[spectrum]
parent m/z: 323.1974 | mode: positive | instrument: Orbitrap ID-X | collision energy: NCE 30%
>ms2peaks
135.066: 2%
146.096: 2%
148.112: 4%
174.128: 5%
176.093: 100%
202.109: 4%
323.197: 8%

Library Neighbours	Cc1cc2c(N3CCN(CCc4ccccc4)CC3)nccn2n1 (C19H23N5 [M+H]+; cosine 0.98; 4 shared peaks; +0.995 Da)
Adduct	[M+H]+
Formula	C18H22N6
Fragments	202.109 C10H12N5+; 176.093 C8H10N5+; 174.128 C12H16N+; 148.112 C10H14N+
Groups	aniline nitrogen; benzene ring; piperazine
Smiles	Cc1cccc(N2CCN(c3nccn4c(C)nnc34)CC2)c1C
